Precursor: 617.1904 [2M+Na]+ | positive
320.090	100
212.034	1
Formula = C17H15NO4
Rdbe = 11
Smiles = Cc1ccc(C(C)NC(=O)c2cc(=O)c3ccccc3o2)o1
Instrument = Bruker timsTOF Pro 2
Collision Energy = 20/40/60 eV combined
Ccs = 226.6
